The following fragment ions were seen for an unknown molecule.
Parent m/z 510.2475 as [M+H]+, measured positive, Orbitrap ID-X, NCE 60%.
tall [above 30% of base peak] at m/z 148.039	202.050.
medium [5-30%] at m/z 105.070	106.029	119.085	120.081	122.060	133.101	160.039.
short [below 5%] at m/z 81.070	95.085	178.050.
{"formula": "C29H35NO7", "smiles": "c12cc(-c3cccnc3)oc(=O)c1CC1C(C)(CCC3C(C)(COC(C)=O)C(OC(C)=O)CCC13C)O2", "name": "Pyripyropene O"}
